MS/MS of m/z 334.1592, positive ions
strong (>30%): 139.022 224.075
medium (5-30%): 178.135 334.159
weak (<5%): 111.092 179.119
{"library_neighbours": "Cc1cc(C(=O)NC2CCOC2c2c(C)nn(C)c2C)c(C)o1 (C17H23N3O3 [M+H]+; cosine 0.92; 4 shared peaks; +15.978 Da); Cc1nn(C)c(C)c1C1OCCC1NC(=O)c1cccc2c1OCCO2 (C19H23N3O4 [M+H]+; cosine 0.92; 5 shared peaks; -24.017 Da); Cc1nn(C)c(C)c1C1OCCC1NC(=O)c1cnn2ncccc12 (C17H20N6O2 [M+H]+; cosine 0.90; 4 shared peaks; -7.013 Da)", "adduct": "[M+H]+", "candidate_formulas": "C10H23N9S2 (+0.4 ppm), C17H23N3O2S (+2.5 ppm), C14H22ClF2N5 (-3.8 ppm); 48 CHNOPSFCl formulas within 10 ppm", "formula": "C17H23N3O2S", "fragments": "224.075 C11H14NO2S+, 178.135 C10H16N3+, 139.022 C7H7OS+, 111.092 C6H11N2+", "name": "2,5-dimethyl-N-[(2R,3S)-2-(1,3,5-trimethyl-1H-pyrazol-4-yl)oxolan-3-yl]thiophene-3-carboxamide", "smiles": "Cc1cc(C(=O)NC2CCOC2c2c(C)nn(C)c2C)c(C)s1", "instrument": "Bruker timsTOF Pro 2", "collision_energy": "20 eV", "ccs": "183.0"}
